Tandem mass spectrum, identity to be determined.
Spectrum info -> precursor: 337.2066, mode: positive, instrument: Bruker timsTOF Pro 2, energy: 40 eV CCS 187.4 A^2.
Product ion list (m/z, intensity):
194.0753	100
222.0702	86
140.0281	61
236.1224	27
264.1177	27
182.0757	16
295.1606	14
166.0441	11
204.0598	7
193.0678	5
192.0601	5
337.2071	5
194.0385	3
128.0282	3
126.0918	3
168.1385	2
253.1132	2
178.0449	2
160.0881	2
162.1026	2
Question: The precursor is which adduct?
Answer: [M+H]+
Question: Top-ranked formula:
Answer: C17H28N4OS
Question: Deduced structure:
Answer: CC(C)Sc1ccc(N2CCC(C(=O)N(C)C(C)C)CC2)nn1
